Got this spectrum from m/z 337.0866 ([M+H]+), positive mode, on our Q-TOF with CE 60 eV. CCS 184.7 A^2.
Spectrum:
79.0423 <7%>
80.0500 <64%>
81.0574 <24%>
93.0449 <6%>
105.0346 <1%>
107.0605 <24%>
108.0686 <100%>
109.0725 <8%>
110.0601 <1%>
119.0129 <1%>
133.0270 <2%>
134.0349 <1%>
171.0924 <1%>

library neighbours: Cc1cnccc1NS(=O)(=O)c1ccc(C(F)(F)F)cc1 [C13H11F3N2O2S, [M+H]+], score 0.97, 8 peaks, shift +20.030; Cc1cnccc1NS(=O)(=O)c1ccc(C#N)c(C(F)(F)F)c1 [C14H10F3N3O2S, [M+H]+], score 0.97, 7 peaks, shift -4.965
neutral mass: 336.0780
formula: C15H16N2O5S
fragments: 108.0686 C6H8N2+; 107.0605 C6H7N2+; 93.0449 C5H5N2+; 80.0500 C5H6N+; 79.0423 C5H5N+
smiles: COC(=O)c1ccc(S(=O)(=O)Nc2ccncc2C)cc1OC
